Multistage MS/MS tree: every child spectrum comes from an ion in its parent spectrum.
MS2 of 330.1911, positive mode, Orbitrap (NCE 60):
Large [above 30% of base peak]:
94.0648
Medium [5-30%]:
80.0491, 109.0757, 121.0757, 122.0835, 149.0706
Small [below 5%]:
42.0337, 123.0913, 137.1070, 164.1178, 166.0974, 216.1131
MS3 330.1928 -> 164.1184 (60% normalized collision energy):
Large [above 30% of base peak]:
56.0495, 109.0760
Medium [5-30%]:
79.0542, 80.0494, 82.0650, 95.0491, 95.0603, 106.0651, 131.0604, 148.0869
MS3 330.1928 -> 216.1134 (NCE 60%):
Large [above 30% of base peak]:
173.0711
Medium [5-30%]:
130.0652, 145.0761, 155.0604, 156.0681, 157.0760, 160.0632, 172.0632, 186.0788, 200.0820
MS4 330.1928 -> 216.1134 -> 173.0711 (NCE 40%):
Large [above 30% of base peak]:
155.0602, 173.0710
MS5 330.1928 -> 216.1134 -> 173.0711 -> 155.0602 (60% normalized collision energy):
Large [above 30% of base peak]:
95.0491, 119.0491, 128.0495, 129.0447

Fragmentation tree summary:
C17H24N5O2+ -(C8H10N2O2)-> C9H14N3+
C17H24N5O2+ -(C5H10N2O)-> C12H14N3O+ -(C2H5N)-> C10H9N2O+ -(H2O)-> C10H7N2+
ADDUCT	[M+H]+
FORMULA	C17H23N5O2
SMILES	O1CCC(NC(=O)c2ccnc(N(C)C)c2)C1c1cnn(C)c1C
